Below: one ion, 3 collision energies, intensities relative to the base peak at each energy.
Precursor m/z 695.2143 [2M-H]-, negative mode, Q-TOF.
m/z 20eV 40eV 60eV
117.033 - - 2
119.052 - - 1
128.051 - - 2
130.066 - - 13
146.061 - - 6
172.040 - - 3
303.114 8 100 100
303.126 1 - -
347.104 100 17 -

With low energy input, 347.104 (C20H15N2O4-) is the prominent product ion; with high energy input, 303.114 (C19H15N2O2-) is.
Q: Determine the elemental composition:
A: C20H16N2O4
Q: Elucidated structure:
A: O=C(Cc1c[nH]c2ccccc12)NCc1c(C(=O)O)oc2ccccc12
Q: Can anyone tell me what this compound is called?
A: 3-{[2-(1H-indol-3-yl)acetamido]methyl}-1-benzofuran-2-carboxylic acid
